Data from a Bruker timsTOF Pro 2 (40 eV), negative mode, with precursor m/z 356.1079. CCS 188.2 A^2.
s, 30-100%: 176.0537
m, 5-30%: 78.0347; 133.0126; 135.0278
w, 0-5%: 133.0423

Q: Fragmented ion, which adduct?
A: [M+HCOO]-
Q: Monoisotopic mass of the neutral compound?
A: 311.1092
Q: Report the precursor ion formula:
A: C18H18N3O3S-
Q: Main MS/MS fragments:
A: 176.0537 C10H10NS-, 135.0278 C8H7S-, 133.0423 C7H5N2O-, 133.0126 C8H5S-, 78.0347 C5H4N-
Q: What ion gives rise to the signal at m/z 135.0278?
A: C8H7S-
Q: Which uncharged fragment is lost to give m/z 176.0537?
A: C8H8N2O3
Q: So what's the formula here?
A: C17H17N3OS
Q: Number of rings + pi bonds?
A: 11
Q: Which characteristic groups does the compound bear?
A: urea; benzene ring; pyridine; thiophene
Q: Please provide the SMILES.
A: CC(NC(=O)NCc1ccncc1)c1csc2ccccc12
